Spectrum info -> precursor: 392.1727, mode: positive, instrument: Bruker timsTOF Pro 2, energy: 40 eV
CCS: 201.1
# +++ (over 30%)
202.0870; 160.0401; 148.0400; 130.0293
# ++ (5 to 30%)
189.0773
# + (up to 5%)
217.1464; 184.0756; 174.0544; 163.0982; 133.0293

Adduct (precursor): [M+H]+
MS2 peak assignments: 202.0870 C12H12NO2+, 160.0401 C9H6NO2+, 148.0400 C8H6NO2+
Which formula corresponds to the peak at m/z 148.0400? C8H6NO2+
Which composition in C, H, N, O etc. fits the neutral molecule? C21H21N5O3
Calc. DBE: 14
Molecular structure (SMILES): c12ncc(NC(=O)C(C(C)C)N3C(=O)c4ccccc4C3=O)cc1c(C)nn2C
Compound: N-{1,3-dimethyl-1H-pyrazolo[3,4-b]pyridin-5-yl}-2-(1,3-dioxo-2,3-dihydro-1H-isoindol-2-yl)-3-methylbutanamide
